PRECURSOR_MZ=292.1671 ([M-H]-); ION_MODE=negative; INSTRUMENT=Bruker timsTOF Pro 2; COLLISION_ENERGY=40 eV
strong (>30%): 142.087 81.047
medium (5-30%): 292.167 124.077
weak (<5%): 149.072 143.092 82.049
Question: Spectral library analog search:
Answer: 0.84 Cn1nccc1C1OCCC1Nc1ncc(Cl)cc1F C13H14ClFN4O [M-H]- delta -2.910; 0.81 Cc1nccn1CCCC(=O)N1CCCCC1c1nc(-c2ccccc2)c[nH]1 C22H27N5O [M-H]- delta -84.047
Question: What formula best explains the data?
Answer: C15H23N3O3
Question: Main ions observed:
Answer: 142.087 C7H12NO2-, 124.077 C7H10NO-, 81.047 C4H5N2-
Question: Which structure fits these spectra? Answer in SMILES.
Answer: Cc1nccn1CCCC(=O)NC1CCC(C(=O)O)CC1
Question: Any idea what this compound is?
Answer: 4-[4-(2-methyl-1H-imidazol-1-yl)butanamido]cyclohexane-1-carboxylic acid
